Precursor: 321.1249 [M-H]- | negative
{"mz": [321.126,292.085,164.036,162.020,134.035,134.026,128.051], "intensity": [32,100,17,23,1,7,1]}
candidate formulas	C19H18N2O3 (+1.3 ppm), C13H19N6O2P (+4.6 ppm), C14H24FO5P (-7.3 ppm); 48 CHNOPSFCl formulas within 10 ppm
formula	C19H18N2O3
precursor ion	C19H17N2O3-
fragments	292.085 C17H12N2O3-; 164.036 C8H6NO3-; 162.020 C8H4NO3-; 134.026 C7H4NO2-
smiles	CCOc1ccc(NC(=O)c2cncc3ccccc23)cc1CO
instrument	Bruker timsTOF Pro 2
collision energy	20/40/60 eV combined
ccs	193.3
